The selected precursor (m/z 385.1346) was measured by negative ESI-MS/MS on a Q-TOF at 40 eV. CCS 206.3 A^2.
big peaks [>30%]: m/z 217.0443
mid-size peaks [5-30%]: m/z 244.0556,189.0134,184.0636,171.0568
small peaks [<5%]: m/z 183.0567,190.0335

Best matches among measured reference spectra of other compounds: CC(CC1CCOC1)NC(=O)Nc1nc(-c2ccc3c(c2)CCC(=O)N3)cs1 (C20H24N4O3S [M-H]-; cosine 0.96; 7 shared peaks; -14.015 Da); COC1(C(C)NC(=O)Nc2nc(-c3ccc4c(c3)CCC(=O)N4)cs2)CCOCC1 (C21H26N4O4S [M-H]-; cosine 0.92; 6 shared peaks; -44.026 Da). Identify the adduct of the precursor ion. [M-H]-. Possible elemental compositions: C11H21ClF6N6 (-0.4 ppm), C19H22N4O3S (+1.6 ppm), C21H23ClN2O3 (+5.6 ppm); 119 CHNOPSFCl formulas within 10 ppm. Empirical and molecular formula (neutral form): C19H22N4O3S. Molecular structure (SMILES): CC(NC(=O)Nc1nc(-c2ccc3c(c2)CCC(=O)N3)cs1)C1CCOC1. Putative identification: 3-[4-(2-oxo-1,2,3,4-tetrahydroquinolin-6-yl)-1,3-thiazol-2-yl]-1-[1-(oxolan-3-yl)ethyl]urea.
